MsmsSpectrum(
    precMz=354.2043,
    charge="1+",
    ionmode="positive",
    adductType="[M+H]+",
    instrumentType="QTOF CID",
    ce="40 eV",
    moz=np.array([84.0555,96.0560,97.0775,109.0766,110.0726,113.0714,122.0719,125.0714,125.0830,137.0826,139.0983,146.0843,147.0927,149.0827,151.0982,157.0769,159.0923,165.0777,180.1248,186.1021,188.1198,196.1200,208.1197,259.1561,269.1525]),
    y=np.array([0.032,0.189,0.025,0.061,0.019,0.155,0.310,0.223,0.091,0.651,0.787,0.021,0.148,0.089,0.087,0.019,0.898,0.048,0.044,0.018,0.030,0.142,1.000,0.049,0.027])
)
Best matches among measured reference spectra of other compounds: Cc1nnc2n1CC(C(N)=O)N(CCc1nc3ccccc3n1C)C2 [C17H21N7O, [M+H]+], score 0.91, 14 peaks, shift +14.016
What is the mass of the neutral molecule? 353.1964
Which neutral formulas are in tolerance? C18H23N7O (+1.7 ppm), C16H28N5O2P (-2.9 ppm), C14H29ClFN5O2 (-6.7 ppm), C17H30F3NOS (-8.5 ppm), C18H28FN3OS (+9.4 ppm); 36 CHNOPSFCl formulas within 10 ppm
Formula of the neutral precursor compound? C18H23N7O
Assign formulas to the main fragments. 208.1197 C9H14N5O+; 159.0923 C10H11N2+; 139.0983 C6H11N4+; 137.0826 C6H9N4+; 125.0714 C6H9N2O+; 122.0719 C6H8N3+; 113.0714 C5H9N2O+; 96.0560 C4H6N3+
Present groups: amide, tertiary amine, benzene ring, imidazole
Deduced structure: CNC(=O)C1Cn2c(C)nnc2CN1CCc1nc2ccccc2n1C
